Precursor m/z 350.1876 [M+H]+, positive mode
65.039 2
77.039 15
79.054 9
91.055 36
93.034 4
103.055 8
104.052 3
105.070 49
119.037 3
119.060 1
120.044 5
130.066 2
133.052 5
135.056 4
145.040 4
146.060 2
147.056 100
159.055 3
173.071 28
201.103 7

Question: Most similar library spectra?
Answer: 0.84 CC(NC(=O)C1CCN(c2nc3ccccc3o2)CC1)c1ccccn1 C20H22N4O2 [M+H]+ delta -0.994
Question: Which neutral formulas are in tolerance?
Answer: C15H25F2N3O4 (-2.8 ppm), C21H23N3O2 (+3.7 ppm), C16H29FNO4P (-4.3 ppm), C17H29ClFNO3 (-4.8 ppm); 38 CHNOPSFCl formulas within 10 ppm
Question: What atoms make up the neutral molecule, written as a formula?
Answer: C21H23N3O2
Question: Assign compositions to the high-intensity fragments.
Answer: 147.056 C8H7N2O+; 105.070 C8H9+; 91.055 C7H7+
Question: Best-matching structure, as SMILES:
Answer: c1ccc2oc(N3CCC(NC(=O)CCc4ccccc4)CC3)nc2c1
Question: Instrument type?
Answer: Bruker timsTOF Pro 2
Question: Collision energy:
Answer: 60 eV
Question: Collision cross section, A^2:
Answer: 177.1
